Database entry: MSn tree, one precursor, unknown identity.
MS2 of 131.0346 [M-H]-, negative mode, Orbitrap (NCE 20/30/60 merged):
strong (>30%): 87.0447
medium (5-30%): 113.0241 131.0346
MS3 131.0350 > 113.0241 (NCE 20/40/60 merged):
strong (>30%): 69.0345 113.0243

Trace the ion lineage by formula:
C5H7O4- -(H2O)-> C5H5O3-
formula: C5H8O4
smiles: CC(CC(=O)O)C(=O)O
name: 2-Methylsuccinic acid
